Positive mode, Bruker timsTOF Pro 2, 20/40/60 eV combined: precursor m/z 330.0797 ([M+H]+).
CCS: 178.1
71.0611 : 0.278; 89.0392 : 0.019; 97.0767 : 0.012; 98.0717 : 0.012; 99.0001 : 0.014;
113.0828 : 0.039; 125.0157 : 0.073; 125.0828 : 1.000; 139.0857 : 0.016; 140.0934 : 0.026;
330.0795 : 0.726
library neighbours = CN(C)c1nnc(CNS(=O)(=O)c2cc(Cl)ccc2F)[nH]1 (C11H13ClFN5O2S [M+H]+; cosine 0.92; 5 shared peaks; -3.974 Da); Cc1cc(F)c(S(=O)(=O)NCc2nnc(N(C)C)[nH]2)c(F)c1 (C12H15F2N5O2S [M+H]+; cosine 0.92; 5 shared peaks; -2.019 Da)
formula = C12H16ClN5O2S
diagnostic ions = 125.0157 = chlorobenzyl
groups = sulfonamide, benzene ring, aryl chloride
smiles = Cc1ccc(S(=O)(=O)NCc2nnc(N(C)C)[nH]2)cc1Cl
